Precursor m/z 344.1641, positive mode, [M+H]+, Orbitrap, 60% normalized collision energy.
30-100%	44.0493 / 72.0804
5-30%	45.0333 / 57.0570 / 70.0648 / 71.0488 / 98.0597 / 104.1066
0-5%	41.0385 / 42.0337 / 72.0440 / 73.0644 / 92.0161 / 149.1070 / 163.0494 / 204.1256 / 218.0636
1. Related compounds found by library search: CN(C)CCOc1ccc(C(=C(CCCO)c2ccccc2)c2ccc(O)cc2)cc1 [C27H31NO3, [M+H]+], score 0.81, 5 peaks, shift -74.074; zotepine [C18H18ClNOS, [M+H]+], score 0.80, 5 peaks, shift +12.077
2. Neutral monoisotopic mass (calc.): 343.1566
3. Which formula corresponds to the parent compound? C15H25N3O4S
4. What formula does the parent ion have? C15H26N3O4S+
5. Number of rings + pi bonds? 5
6. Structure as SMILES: O=C(Nc1ccc(S(=O)(=O)N(C)C)c(C)c1)N(C)CCCOC
